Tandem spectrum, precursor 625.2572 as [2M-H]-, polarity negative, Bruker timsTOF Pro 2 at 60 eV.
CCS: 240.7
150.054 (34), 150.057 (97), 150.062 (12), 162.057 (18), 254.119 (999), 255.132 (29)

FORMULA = C18H19NO4
SMILES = CN(CCc1ccccc1)C(=O)c1cccc(OCC(=O)O)c1
NAME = 2-{3-[methyl(2-phenylethyl)carbamoyl]phenoxy}acetic acid
